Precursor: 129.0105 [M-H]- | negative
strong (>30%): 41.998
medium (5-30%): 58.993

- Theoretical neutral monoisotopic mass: 130.0179
- Give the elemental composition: C4H3FN2O2
- Annotated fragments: 41.998 CNO-
- Chemical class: Pyrimidines and pyrimidine derivatives
- List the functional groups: pyrimidine, aryl fluoride
- What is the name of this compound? 5-Fluorouracil
- Enter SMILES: O=c1[nH]cc(F)c(=O)[nH]1
- What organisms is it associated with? Eurycoma longifolia, Penicillium arenicola
- Instrument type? Orbitrap ID-X
- CE: 60% (normalized)
